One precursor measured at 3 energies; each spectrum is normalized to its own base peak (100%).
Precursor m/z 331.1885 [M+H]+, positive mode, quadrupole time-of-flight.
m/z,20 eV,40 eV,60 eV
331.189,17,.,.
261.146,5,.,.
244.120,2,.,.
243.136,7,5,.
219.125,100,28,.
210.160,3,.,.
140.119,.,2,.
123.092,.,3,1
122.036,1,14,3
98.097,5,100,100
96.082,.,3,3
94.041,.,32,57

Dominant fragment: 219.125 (C11H15N4O+) at low energy, 98.097 (C6H12N+) at high energy.
FORMULA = C16H22N6O2
SMILES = CC(C)c1nc(C2CCCCCN2C(=O)c2nccnc2N)no1
